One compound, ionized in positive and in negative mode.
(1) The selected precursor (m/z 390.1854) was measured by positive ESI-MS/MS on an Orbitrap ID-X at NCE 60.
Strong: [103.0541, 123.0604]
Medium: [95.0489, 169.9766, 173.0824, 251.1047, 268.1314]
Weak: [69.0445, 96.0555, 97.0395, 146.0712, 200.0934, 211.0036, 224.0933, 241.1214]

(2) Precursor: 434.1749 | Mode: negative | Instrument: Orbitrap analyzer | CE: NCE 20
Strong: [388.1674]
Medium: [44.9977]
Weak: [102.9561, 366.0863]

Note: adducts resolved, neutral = 389.1781 from 390.1854 as [M+H]+; 389.1767 from 434.1749 as [M+HCOO]-.
Question: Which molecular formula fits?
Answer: C21H20FN7
Question: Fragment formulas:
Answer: from the [M+H]+ precursor, 268.1314 C13H14N7+, 251.1047 C13H11N6+, 173.0824 C9H9N4+, 123.0604 C8H8F+, 103.0541 C8H7+
Question: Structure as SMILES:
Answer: n1cc(-c2cc(Nc3cnccn3)nc(NC(C)c3ccc(F)cc3)c2)cn1C
Question: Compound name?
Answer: ilginatinib
